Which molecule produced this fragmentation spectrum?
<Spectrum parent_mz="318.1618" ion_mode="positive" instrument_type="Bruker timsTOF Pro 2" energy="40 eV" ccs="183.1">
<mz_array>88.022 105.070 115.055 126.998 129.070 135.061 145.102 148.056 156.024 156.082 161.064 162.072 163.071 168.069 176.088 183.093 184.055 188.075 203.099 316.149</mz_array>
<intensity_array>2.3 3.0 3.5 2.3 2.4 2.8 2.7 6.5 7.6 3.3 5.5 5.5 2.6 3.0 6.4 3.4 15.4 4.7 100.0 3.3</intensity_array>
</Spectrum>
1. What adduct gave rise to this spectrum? [M+H]+
2. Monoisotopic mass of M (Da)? 317.1540
3. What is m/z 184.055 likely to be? C12H7FN+
4. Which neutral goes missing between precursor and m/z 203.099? C5H9NO2
5. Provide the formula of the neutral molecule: C17H20FN3O2
6. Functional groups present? amide, benzene ring, pyrazole, aryl fluoride
7. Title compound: N-{1-[3-fluoro-4-(4-methyl-1H-pyrazol-1-yl)phenyl]ethyl}oxolane-2-carboxamide
8. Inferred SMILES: Cc1cnn(-c2ccc(C(C)NC(=O)C3CCCO3)cc2F)c1
